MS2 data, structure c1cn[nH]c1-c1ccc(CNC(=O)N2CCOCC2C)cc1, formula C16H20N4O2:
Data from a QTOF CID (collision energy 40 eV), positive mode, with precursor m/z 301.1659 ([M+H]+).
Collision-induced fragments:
mz 157.0768 abundance 999
mz 145.0766 abundance 101
mz 129.0695 abundance 76
mz 128.0623 abundance 119
mz 127.0549 abundance 49
mz 102.0919 abundance 53
mz 70.0291 abundance 32
Collision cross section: 176.4
